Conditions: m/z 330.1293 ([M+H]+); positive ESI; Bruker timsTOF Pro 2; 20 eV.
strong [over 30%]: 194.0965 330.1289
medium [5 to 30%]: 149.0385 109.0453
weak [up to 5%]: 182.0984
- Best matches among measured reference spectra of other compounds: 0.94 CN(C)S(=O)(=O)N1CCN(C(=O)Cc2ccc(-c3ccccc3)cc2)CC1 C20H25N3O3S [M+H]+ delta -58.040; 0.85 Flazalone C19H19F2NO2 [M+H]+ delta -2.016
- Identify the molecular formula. C14H20FN3O3S
- Note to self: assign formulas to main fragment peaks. 109.0453 C7H6F+
- Fingerprint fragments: 109.0453 = fluorobenzyl
- Functional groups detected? amide, sulfonamide, benzene ring, piperazine, aryl fluoride
- Compound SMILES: CN(C)S(=O)(=O)N1CCN(C(=O)Cc2ccccc2F)CC1
